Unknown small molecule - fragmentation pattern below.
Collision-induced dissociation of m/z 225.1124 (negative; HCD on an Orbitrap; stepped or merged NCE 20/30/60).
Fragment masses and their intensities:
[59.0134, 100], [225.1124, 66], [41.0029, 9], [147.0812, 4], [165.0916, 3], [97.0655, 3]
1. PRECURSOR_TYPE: [M-H]-
2. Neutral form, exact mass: 226.1205
3. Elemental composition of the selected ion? C12H17O4-
4. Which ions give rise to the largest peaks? 147.0812 C10H11O-; 59.0134 C2H3O2-; 41.0029 C2HO-
5. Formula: C12H18O4
6. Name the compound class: Fatty Acyls / Lineolic acids and derivatives
7. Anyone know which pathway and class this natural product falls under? Fatty acids; Octadecanoids; Jasmonic acids
8. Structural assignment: O=C(O)CC1CCC(=O)C1CC=CCCO
9. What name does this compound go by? 12-hydroxyjasmonic acid
